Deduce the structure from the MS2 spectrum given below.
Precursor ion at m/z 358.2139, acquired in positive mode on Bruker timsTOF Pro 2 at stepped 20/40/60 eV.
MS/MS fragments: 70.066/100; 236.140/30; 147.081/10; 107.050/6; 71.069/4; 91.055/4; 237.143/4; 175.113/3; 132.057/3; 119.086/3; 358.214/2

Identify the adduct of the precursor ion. [M+H]+
Neutral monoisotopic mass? 357.2052
Elemental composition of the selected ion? C20H28N3O3+
Main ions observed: 236.140 C12H18N3O2+; 147.081 C10H11O+; 70.066 C4H8N+
Fragment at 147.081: C10H11O+
Seeing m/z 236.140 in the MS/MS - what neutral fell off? C8H10O
Key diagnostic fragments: 91.055 = benzyl/tropylium, 70.066 = pyrrolinium (proline/pyrrolidine immonium)
Give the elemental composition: C20H27N3O3
How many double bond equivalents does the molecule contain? 9
Notes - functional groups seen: urea; benzene ring; pyrrolidine
Canonical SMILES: C1CCC(c2ccc(OCC)cc2)N1C(=O)NCc1cc(C(C)C)no1
